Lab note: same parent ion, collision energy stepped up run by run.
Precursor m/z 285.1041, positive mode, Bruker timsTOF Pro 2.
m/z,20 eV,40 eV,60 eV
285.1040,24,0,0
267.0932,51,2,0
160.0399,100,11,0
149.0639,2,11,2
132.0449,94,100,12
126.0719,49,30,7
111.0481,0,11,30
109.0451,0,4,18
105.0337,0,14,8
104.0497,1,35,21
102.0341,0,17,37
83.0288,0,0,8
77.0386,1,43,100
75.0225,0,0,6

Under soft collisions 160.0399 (C9H6NO2+) leads; under hard collisions 77.0386 (C6H5+) leads.
adduct: [M+H]+
fragments: 267.0932 C16H12FN2O+; 160.0399 C9H6NO2+; 149.0639 C9H8FN+; 132.0449 C8H6NO+; 126.0719 C7H9FN+; 111.0481 C6H6FN+; 109.0451 C7H6F+; 104.0497 C7H6N+
formula: C16H13FN2O2
smiles: Cc1ccc(NC(=O)Cc2noc3ccccc23)cc1F
name: 2-(1,2-benzoxazol-3-yl)-N-(3-fluoro-4-methylphenyl)acetamide
